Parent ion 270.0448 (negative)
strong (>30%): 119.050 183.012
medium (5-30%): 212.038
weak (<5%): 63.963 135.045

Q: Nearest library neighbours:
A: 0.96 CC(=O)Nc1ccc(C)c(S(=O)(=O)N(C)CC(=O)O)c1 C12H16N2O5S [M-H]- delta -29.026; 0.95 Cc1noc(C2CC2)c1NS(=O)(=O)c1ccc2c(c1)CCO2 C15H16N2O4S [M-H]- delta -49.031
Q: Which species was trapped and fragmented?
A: [M-H]-
Q: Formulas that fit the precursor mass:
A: C11H13NO5S (+2.3 ppm), C17H6FN3 (-9.2 ppm), C11H14ClN3OS (-9.3 ppm); 31 CHNOPSFCl formulas within 10 ppm
Q: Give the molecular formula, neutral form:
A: C11H13NO5S
Q: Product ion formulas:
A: 212.038 C9H10NO3S-; 183.012 C8H7O3S-; 119.050 C8H7O-
Q: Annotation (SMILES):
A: CN(CC(=O)O)S(=O)(=O)c1ccc2c(c1)CCO2
Q: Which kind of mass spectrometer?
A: Bruker timsTOF Pro 2
Q: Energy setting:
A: 40 eV
Q: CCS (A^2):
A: 162.5
